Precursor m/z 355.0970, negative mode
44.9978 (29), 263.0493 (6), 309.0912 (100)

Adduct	[M+HCOO]-
Candidate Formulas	C14H18N2O4S (+0.2 ppm), C17H15ClN4 (+0.9 ppm), C11H16F2N2O6 (+3.7 ppm), C17H17F3S (-4.9 ppm); 27 CHNOPSFCl formulas within 5 ppm
Formula	C14H18N2O4S
Smiles	CCOC(=O)CNC(=O)c1ccnc(OC2CCSC2)c1
Instrument	Orbitrap ID-X
Collision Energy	15% (normalized)
